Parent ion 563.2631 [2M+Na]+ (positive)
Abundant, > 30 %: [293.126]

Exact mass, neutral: 270.1368. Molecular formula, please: C16H18N2O2. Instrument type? Bruker timsTOF Pro 2. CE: stepped 20/40/60 eV. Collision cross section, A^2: 244.6.
